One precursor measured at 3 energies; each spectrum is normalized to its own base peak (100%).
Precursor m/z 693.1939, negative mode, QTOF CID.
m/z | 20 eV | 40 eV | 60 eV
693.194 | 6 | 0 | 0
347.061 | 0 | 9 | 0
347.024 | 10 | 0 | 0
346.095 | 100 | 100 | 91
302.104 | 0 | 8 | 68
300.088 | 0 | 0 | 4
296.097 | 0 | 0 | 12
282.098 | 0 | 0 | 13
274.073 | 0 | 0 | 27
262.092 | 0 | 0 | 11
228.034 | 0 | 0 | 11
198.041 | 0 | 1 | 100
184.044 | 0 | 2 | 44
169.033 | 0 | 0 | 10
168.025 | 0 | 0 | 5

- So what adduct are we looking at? [2M-H]-
- Which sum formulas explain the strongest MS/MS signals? 228.034 C9H10NO4S-; 198.041 C6H10F2NO2S-; 184.044 C8H10NO2S-; 169.033 C8H9O2S-
- Formula: C15H19F2NO4S
- SMILES: CC1(C)C(CNS(=O)(=O)c2ccc(CCC(=O)O)cc2)C1(F)F
- Compound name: 3-(4-{[(2,2-difluoro-3,3-dimethylcyclopropyl)methyl]sulfamoyl}phenyl)propanoic acid
